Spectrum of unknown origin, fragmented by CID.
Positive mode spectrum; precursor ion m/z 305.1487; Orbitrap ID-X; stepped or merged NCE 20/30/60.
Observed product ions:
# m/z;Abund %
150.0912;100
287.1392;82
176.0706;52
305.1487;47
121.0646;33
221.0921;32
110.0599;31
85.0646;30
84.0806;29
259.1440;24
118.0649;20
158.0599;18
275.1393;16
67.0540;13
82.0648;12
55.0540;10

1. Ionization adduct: [M+H]+
2. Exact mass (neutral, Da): 304.1423
3. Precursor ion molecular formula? C16H21N2O4+
4. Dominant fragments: 287.1392 C16H19N2O3+; 176.0706 C10H10NO2+; 150.0912 C9H12NO+
5. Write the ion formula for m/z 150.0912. C9H12NO+
6. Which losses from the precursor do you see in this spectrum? H2O (water) to 287.1392
7. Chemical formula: C16H20N2O4
8. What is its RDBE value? 8
9. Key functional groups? imide; methoxy; urea; benzene ring
10. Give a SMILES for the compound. COc1cccc(CC2NC(=O)N(C3CCOC3C)C2=O)c1
